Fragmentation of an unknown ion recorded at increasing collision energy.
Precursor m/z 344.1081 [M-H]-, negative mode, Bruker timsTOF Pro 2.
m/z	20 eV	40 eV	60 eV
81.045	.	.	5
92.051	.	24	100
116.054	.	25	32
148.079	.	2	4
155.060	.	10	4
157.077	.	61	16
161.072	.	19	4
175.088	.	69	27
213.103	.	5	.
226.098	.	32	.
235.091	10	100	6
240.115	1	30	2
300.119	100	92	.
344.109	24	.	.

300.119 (C16H18N3OS-) dominates at low energy and 92.051 (C6H6N-) at high energy.
FRAGMENTS	300.119 C16H18N3OS-; 240.115 C14H14N3O-; 226.098 C13H12N3O-; 175.088 C10H11N2O-; 161.072 C9H9N2O-; 157.077 C10H9N2-; 155.060 C10H7N2-; 116.054 C5H10NS-
FORMULA	C17H19N3O3S
SMILES	C1CN(C(=O)c2ccc(-n3ncc(C(=O)O)c3C)cc2)CC(C)S1
